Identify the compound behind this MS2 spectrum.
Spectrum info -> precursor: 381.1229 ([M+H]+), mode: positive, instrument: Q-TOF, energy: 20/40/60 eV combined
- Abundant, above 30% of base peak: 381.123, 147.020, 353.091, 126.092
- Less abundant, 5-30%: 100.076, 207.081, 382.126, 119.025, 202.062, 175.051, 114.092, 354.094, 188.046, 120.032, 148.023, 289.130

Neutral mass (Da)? 380.1154. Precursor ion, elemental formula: C16H21N4O5S+. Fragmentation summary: 353.091 C14H17N4O5S+; 147.020 C7H3N2O2+; 119.025 C6H3N2O+. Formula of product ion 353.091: C14H17N4O5S+. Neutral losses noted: C2H4 (ethylene) to 353.091. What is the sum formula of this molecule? C16H20N4O5S. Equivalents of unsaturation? 9. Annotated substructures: amide; sulfonamide; pyridine; morpholine. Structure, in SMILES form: CCc1noc2ncc(C(=O)N3CC(S(=O)(=O)N4CCOCC4)C3)cc12.
